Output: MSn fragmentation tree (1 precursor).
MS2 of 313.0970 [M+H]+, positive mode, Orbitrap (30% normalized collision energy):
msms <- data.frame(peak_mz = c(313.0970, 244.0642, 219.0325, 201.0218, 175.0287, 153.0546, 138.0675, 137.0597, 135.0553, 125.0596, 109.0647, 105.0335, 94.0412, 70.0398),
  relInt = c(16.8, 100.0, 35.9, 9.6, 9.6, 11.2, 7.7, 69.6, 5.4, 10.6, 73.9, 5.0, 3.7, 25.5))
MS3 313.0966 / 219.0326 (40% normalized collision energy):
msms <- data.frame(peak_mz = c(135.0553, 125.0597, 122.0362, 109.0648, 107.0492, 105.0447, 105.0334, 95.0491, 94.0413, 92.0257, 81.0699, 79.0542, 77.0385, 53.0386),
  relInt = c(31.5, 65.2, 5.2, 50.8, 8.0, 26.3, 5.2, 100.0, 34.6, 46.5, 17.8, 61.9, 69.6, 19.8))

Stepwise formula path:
C12H17N4O4S+, minus C3H10O3 gives C9H7N4OS+
Question: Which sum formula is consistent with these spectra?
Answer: C12H16N4O4S
Question: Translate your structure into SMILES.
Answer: c1cc(S(=O)(=O)NCCn2cncn2)cc(OC)c1OC
